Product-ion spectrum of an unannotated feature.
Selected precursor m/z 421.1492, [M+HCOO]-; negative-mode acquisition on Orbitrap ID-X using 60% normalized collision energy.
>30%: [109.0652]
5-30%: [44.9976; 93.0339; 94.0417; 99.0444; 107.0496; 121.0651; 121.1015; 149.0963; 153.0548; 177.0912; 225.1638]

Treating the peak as [M+HCOO]- leaves a neutral of 421.1492 - 44.9982 = 376.1510 Da.
The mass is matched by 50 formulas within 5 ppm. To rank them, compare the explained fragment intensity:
C19H19F3N4O -0.3 ppm, 100%
C19H27F3S2 +1.0 ppm, 100%
C20H24O7 -3.2 ppm, 100%
C18H23F3O5 +3.3 ppm, 100%
C24H24O2S +3.4 ppm, 100%
Coverage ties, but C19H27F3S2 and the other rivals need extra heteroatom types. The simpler C20H24O7 is right (-3.2 ppm; RDBE 9).
My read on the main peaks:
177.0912 C11H13O2-, loss of C10H12O7
153.0548 C8H9O3-, loss of C13H16O6
121.1015 C9H13-, loss of C12H12O9
121.0651 C8H9O-, loss of C13H16O8
109.0652 C7H9O-, loss of C14H16O8
107.0496 C7H7O-, loss of C14H18O8
94.0417 C6H6O-, loss of C15H19O8
93.0339 C6H5O-, loss of C15H20O8
44.9976 CHO2-, loss of C20H24O7
For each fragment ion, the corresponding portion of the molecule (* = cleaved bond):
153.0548 *OC(*)(C)C=CC=C(C)C(=O)O
94.0417 *C=CC=C(C)C(*)=O
93.0339 *C=CC=C(C)C(*)=O
Is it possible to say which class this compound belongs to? Prenol lipids
It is Demethoxydeacetoxypseudolaric acid b, C20H24O7; SMILES string CC(=CC=CC1(C)OC(=O)C23CC=C(C(=O)O)CCC2(O)C1CC3)C(=O)O.
